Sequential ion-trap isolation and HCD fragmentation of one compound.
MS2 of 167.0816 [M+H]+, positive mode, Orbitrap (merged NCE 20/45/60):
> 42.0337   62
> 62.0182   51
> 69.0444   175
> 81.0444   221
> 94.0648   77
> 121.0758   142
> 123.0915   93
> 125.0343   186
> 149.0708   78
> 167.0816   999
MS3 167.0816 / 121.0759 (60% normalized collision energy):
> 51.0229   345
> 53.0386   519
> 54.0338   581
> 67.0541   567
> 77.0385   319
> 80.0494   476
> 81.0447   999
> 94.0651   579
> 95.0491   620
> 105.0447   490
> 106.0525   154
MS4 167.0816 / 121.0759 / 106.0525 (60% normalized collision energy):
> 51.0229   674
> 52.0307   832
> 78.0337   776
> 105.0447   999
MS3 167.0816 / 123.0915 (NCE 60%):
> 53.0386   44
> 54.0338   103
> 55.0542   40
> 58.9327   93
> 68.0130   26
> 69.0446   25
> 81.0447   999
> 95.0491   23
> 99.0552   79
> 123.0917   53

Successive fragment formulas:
C8H11N2O2+, minus CH2O2 gives C7H9N2+, minus CH3 gives C6H6N2+
C8H11N2O2+, minus CO2 gives C7H11N2+
FORMULA: C8H10N2O2
SMILES: C1CCCc2c(C(=O)O)cnn21
